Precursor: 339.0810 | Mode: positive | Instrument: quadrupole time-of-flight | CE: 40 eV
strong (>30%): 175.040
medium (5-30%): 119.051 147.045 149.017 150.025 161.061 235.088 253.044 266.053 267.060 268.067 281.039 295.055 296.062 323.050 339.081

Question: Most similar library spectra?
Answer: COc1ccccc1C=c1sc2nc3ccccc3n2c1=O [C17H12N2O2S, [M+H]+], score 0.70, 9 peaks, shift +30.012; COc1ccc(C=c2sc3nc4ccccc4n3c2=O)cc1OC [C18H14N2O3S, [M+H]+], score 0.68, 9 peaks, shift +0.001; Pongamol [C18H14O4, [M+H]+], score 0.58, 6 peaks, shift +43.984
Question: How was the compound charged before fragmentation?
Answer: [M+H]+
Question: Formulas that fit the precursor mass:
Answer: C13H17F3N2OS2 (+0.8 ppm), C10H18F4N2O2S2 (-2.5 ppm), C18H14N2O3S (+3.6 ppm); 106 CHNOPSFCl formulas within 10 ppm
Question: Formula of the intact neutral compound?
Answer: C18H14N2O3S
Question: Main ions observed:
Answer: 323.050 C17H11N2O3S+, 296.062 C16H12N2O2S+, 295.055 C16H11N2O2S+, 281.039 C15H9N2O2S+, 267.060 C15H11N2OS+, 266.053 C15H10N2OS+
Question: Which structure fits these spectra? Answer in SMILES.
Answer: COc1cccc(C=c2sc3nc4ccccc4n3c2=O)c1OC
